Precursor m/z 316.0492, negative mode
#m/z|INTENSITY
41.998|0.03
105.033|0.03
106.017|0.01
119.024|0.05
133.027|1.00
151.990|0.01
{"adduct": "[M-H]-", "formula": "C15H12ClN3O3", "smiles": "COc1ccc(Cc2nc(-c3ccc(=O)[nH]c3)no2)cc1Cl", "name": "5-{5-[(3-CHLORO-4-METHOXYPHENYL)METHYL]-1,2,4-OXADIAZOL-3-YL}-1,2-DIHYDROPYRIDIN-2-ONE", "instrument": "Orbitrap ID-X", "collision_energy": "NCE 60"}
